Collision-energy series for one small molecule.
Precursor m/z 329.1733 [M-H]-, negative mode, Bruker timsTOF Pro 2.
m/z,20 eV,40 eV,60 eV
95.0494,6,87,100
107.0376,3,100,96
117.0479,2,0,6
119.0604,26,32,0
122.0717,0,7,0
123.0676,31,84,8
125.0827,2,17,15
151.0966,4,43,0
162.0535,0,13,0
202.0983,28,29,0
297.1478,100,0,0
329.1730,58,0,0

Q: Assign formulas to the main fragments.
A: 297.1478 C15H17N6O-; 202.0983 C11H12N3O-; 125.0827 C5H9N4-; 123.0676 C5H7N4-; 119.0604 C7H7N2-; 107.0376 C4H3N4-
Q: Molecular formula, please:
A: C16H22N6O2
Q: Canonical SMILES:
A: COc1ncccc1CCNC(=O)C1Cn2c(C)nnc2CN1C
